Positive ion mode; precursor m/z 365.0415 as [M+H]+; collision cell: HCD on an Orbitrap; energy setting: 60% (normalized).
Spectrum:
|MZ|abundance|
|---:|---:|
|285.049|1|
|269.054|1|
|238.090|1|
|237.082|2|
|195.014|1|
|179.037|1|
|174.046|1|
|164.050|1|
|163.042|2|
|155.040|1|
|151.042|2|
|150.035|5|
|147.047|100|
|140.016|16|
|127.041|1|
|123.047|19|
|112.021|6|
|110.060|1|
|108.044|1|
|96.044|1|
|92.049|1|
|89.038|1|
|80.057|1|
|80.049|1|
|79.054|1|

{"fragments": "140.016 C6H6NOS+; 112.021 C5H6NS+", "formula": "C16H13FN2O3S2", "smiles": "C[S+]([O-])c1cccc(NS(=O)(=O)c2ccc(F)c3ncccc23)c1"}
